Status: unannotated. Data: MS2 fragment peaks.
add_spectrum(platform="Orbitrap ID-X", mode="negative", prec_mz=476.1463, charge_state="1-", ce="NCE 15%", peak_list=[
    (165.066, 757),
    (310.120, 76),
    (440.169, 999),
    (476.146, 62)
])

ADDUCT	[M+Cl]-
NEUTRAL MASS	441.1776
PRECURSOR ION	C23H22ClF3N5O-
FRAGMENTS	440.169 C23H21F3N5O-
NEUTRAL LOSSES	ClH (hydrogen chloride) to 440.169
FORMULA	C23H22F3N5O
RDBE	14
GROUPS	amide; tertiary amine; benzene ring; piperazine; trifluoromethyl
SMILES	CN1CCN(c2ccc(-c3cccc(NC(=O)c4ccc(C(F)(F)F)cc4)c3)nn2)CC1
